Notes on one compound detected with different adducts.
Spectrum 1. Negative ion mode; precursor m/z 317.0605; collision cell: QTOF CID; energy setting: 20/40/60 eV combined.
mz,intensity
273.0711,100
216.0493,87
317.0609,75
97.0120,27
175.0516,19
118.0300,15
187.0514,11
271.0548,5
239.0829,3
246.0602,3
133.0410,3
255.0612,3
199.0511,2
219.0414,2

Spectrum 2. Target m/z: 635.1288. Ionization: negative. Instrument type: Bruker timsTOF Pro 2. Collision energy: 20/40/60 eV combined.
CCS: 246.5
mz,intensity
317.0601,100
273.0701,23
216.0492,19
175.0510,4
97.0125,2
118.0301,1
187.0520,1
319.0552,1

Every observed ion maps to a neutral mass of 318.0678 from 317.0605 as [M-H]-; 318.0680 from 635.1288 as [2M-H]-.
- Top-ranked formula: C15H14N2O4S
- Interpreted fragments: from the [M-H]- precursor, 273.0711 C14H13N2O2S-, 216.0493 C12H10NOS-, 175.0516 C9H7N2O2-, 118.0300 C7H4NO-, 97.0120 C5H5S-
- Which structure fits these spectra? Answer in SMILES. Cc1csc(C(=O)Nc2ccc(C(=O)NCC(=O)O)cc2)c1
